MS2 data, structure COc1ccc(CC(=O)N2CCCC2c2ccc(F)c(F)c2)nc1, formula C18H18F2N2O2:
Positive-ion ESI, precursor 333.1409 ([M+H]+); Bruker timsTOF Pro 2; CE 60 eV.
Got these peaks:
90.034 = 7 (C6H4N+); 91.042 = 9 (C6H5N+); 118.029 = 10; 123.068 = 19 (C7H9NO+); 127.037 = 100 (C7H5F2+); 135.032 = 6 (C7H5NO2+); 146.053 = 7; 147.061 = 12; 150.056 = 19 (C8H8NO2+); 152.044 = 13 (C9H6F2+); 165.052 = 6 (C10H7F2+); 167.068 = 12 (C10H9F2+)
